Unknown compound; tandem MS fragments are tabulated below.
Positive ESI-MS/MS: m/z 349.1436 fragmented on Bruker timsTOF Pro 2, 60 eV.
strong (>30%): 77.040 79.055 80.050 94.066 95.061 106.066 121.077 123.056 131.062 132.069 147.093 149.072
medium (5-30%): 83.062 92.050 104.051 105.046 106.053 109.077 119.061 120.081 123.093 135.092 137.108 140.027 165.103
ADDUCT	[M+H]+
FORMULA	C17H21ClN4O2
SMILES	CC(NC(=O)c1cn(C)nc1C1CCOCC1)c1ccc(Cl)cn1
